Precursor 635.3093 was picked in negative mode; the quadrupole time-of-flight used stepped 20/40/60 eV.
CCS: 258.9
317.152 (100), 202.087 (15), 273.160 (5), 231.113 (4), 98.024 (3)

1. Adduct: [2M-H]-
2. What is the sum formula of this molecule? C17H22N2O4
3. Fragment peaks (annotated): 317.152 C17H21N2O4-, 273.160 C16H21N2O2-, 202.087 C12H12NO2-
4. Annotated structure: CC(C)N1CC(C(=O)NCCc2cccc(C(=O)O)c2)CC1=O
5. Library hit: 3-(2-{[5-oxo-1-(propan-2-yl)pyrrolidin-3-yl]formamido}ethyl)benzoic acid
